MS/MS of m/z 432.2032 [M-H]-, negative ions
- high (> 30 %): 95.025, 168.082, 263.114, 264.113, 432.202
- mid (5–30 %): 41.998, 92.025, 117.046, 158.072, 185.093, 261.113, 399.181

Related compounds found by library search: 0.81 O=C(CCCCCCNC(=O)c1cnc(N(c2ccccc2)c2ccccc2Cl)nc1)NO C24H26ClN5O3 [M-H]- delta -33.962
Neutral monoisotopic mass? 433.2114
Candidate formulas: C24H27N5O3 (-2.1 ppm), C14H28ClF4N9 (+2.9 ppm), C20H36Cl2F3NO (-4.9 ppm); 57 CHNOPSFCl formulas within 5 ppm
Molecular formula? C24H27N5O3
List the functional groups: amide; aniline nitrogen; benzene ring; pyrimidine
Can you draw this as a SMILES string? O=C(CCCCCCNC(=O)c1cnc(N(c2ccccc2)c2ccccc2)nc1)NO
Instrument: Orbitrap ID-X
CE: NCE 30
